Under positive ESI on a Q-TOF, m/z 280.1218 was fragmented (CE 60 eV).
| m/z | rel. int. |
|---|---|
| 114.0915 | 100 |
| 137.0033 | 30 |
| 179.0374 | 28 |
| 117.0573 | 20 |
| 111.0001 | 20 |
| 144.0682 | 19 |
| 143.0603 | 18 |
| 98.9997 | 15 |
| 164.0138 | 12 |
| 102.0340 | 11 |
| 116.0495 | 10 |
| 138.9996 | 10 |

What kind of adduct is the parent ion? [M+H]+. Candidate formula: C14H18ClN3O. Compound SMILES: CC1COCCN1Cc1nc2cc(Cl)ccc2n1C.
